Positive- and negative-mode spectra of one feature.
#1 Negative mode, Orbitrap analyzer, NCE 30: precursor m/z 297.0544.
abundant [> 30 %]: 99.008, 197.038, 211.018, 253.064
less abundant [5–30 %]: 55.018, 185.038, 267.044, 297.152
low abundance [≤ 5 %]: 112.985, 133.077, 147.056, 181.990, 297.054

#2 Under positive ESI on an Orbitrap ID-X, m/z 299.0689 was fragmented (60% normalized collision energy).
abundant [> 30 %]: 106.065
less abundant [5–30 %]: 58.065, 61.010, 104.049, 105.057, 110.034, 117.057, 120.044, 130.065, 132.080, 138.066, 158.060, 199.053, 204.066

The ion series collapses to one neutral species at 298.0617 from 297.0544 as [M-H]-, 298.0616 from 299.0689 as [M+H]+.
1. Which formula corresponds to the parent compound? C12H14N2O5S
2. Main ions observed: from the [M+H]+ precursor, 158.060 C10H8NO+, 130.065 C9H8N+, 117.057 C8H7N+, 106.065 C7H8N+, 105.057 C7H7N+
3. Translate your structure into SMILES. CNS(=O)(=O)c1ccc(N2CC(C(=O)O)CC2=O)cc1
